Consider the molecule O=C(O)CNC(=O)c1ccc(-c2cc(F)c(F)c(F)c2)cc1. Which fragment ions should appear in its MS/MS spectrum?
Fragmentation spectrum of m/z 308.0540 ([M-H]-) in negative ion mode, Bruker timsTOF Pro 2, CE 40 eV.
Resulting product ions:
207.043 100
187.037 22
235.038 10
262.049 4
215.031 3
CCS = 175.1
